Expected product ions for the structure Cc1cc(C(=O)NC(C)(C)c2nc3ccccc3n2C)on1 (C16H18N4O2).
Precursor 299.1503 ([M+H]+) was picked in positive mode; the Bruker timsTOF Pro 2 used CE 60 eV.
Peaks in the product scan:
(133.077,100)
(92.050,45)
(173.108,41)
(132.069,38)
(157.077,38)
(158.085,30)
(131.061,17)
(110.025,12)
(82.030,10)
(106.066,10)
(119.061,8)
(77.040,7)
(118.054,6)
(145.077,5)
(79.055,4)
(143.061,4)
(104.050,3)
(156.069,3)
(171.092,2)
Ion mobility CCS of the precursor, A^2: 173.2
